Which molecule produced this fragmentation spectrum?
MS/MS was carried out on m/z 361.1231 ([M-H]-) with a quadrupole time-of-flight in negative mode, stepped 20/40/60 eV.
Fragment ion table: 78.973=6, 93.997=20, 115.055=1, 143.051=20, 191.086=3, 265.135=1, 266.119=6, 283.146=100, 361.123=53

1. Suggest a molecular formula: C18H22N2O4S
2. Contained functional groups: amide; phenol; sulfonamide; benzene ring; piperidine
3. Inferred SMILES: CS(=O)(=O)NCC1CCCCN1C(=O)c1cc2ccccc2cc1O
